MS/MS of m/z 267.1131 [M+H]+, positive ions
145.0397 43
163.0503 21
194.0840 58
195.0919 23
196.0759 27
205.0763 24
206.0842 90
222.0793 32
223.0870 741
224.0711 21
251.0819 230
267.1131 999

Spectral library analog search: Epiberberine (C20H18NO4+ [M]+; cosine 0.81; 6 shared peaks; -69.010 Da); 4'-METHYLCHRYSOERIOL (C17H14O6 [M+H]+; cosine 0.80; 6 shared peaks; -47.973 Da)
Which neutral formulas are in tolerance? C8H16ClFN6O (0.0 ppm), C16H14N2O2 (+1.1 ppm), C9H14N8S (-1.5 ppm), C10H20Cl2N4 (-2.5 ppm), C13H15FN2O3 (-3.2 ppm); 11 CHNOPSFCl formulas within 5 ppm
What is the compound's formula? C16H14N2O2
Composition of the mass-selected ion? C16H15N2O2+
Predicted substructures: methoxy, benzene ring
Translate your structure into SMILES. COc1cc2ncc(-c3ccccc3)nc2cc1OC
Instrument: Orbitrap ID-X
CE: merged NCE 20/45/60
